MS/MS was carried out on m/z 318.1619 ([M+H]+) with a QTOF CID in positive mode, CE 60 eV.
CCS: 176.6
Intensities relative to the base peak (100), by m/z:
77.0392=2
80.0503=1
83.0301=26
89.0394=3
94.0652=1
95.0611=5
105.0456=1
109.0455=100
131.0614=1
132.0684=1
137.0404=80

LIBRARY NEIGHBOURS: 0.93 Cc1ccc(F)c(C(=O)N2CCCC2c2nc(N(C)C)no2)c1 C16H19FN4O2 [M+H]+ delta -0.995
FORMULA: C17H20FN3O2
FRAGMENTS: 137.0404 C8H6FO+; 109.0455 C7H6F+
SMILES: N1(C(=O)c2cccc(C)c2F)CC(CO)C(c2cnn(C)c2)C1
NAME: [(3S,4R)-1-(2-fluoro-3-methylbenzoyl)-4-(1-methyl-1H-pyrazol-4-yl)pyrrolidin-3-yl]methanol
